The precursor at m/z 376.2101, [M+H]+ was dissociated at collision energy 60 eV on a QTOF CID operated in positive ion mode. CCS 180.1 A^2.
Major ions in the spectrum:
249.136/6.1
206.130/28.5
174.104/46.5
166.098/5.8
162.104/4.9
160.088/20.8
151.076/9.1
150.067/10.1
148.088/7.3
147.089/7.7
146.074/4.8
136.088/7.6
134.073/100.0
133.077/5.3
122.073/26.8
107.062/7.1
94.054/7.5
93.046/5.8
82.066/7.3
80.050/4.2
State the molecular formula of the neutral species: C17H25N7O3. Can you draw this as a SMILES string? COCCn1cc(C(=O)NCC2CC(OC)CN2c2cc(C)ncn2)nn1.
